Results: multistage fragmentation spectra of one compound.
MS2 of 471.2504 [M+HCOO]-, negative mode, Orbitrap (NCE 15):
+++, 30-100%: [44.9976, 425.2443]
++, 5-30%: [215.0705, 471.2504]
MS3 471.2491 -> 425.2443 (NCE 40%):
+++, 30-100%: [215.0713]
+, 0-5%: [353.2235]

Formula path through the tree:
C26H35N2O6- -(CH2O2)-> C25H33N2O4-
formula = C25H34N2O4
smiles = Cc1cc(OC(C)C(=O)NC2CC(C)(C)NC(C)(C)C2)c2c3c(c(=O)oc2c1)CCC3
